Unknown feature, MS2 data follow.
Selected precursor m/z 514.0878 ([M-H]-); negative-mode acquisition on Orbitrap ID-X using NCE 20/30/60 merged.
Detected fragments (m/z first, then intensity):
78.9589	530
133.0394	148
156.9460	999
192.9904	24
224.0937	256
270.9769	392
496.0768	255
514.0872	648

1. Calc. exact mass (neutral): 515.0971
2. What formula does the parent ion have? C18H22N5O9P2-
3. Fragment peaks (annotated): 496.0768 C18H20N5O8P2-, 224.0937 C12H10N5-, 156.9460 CH3O5P2-, 133.0394 C5H3N5-, 78.9589 O3P-
4. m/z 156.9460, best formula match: CH3O5P2-
5. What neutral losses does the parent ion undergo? H2O (water) to 496.0768
6. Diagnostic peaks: 78.9589 = metaphosphate
7. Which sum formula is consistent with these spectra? C18H23N5O9P2
8. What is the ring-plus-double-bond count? 11
9. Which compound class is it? Purine nucleotides / Purine ribonucleotides
10. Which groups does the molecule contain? alcohol; aniline nitrogen; benzene ring; imidazole; pyrimidine
11. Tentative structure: O=P(O)(O)CP(=O)(O)OCC1OC(n2cnc3c(NCc4ccccc4)ncnc32)C(O)C1O
